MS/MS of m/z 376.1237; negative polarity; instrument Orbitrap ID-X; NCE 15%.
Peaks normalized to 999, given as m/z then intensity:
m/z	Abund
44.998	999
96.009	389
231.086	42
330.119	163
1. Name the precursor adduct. [M+HCOO]-
2. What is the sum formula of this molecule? C13H16F3N5O2
3. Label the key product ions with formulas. 330.119 C13H15F3N5O2-, 231.086 C9H10F3N4-, 96.009 C4H2NO2-
4. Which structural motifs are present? amide; piperazine; pyrimidine; trifluoromethyl
5. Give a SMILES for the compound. CC(=O)NCC(=O)N1CCN(c2cc(C(F)(F)F)ncn2)CC1
